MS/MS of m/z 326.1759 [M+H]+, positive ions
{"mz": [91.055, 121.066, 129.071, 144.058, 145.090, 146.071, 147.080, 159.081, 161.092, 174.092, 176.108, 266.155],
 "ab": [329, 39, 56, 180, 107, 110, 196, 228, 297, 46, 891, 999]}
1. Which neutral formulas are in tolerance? C20H23NO3 (+2.6 ppm), C12H27N3O5S (+4.6 ppm), C15H32ClNS2 (+6.6 ppm), C13H20FN7O2 (+7.3 ppm), C13H28FN3OS2 (+8.7 ppm); 29 CHNOPSFCl formulas within 10 ppm
2. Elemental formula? C20H23NO3
3. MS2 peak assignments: 266.155 C18H20NO+; 176.108 C11H14NO+; 159.081 C11H11O+; 147.080 C10H11O+; 91.055 C7H7+
4. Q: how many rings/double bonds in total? 10
5. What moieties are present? amide, methoxy, benzene ring
6. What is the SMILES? COc1ccc2c(c1)CCN(C(=O)C(OC)c1ccccc1)CC2
7. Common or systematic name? 2-methoxy-1-(7-methoxy-2,3,4,5-tetrahydro-1H-3-benzazepin-3-yl)-2-phenylethan-1-one
8. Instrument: Bruker timsTOF Pro 2
9. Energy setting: 40 eV
10. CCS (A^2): 173.0
